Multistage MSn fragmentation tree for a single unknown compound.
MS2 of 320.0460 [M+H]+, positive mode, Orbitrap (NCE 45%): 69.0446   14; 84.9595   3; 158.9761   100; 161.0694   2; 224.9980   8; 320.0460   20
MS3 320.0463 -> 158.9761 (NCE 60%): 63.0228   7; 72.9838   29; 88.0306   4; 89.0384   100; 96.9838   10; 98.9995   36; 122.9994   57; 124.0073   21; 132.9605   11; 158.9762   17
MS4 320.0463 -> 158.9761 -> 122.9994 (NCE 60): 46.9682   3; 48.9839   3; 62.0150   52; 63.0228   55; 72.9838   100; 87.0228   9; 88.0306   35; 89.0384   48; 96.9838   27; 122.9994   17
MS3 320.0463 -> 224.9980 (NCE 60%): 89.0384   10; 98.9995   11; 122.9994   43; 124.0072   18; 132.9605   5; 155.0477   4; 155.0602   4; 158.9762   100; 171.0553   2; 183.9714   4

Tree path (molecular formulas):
C14H12Cl2N5+ -(C7H7N5)-> C7H5Cl2+ -(ClH)-> C7H4Cl+
Formula: C14H11Cl2N5
Smiles: n1cnc(NCc2ccc(Cl)cc2Cl)cc1-n1ccnc1
